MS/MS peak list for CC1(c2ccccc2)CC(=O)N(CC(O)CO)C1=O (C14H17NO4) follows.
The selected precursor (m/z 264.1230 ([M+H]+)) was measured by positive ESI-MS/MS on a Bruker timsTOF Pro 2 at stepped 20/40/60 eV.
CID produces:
strong (>30%): 190.087 [C11H12NO2+] 246.113 [C14H16NO3+] 91.055 [C7H7+] 119.086 [C9H11+] 120.082 [C8H10N+] 117.070 [C9H9+]
medium (5-30%): 115.055 [C9H7+] 218.118 [C13H16NO2+]
